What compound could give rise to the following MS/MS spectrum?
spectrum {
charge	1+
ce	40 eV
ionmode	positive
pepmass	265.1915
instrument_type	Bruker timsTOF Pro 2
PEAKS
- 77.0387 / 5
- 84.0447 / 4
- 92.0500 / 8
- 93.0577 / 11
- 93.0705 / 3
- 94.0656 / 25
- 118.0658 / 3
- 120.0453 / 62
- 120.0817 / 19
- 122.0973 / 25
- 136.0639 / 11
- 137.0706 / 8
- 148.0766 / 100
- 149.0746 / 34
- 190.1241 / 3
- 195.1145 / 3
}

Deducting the [M+H]+ adduct from the precursor gives 265.1915 - 1.0073 = 264.1842 Da.
Formula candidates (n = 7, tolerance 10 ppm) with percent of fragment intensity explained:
C8H24N8S -0.9 ppm, 11%
C15H24N2O2 +1.7 ppm, 87%
C10H25ClN6 +4.9 ppm, 55%
C8H21FN8O +7.5 ppm, 42%
Selected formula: C15H24N2O2 (error +1.7 ppm, RDBE 5).
Proposed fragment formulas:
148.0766 C9H10NO+, loss of C6H15NO
122.0973 C8H12N+, loss of C7H13NO2
120.0817 C8H10N+, loss of C7H15NO2
120.0453 C7H6NO+, loss of C8H19NO
94.0656 C6H8N+, loss of C9H17NO2
93.0577 C6H7N+, loss of C9H18NO2
92.0500 C6H6N+, loss of C9H19NO2
84.0447 C4H6NO+, loss of C11H19NO
77.0387 C6H5+, loss of C9H20N2O2; phenyl
Which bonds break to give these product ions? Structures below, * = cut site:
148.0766 *C(=O)c1ccc(N(*)CC)cc1
122.0973 *c1ccc(N(*)CC)cc1
120.0817 *c1ccc(N(*)CC)cc1
120.0453 *NC(=O)c1ccc(*)cc1
The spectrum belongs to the C15H24N2O2 compound CCN(c1ccc(C(=O)NCC(C)O)cc1)C(C)C.
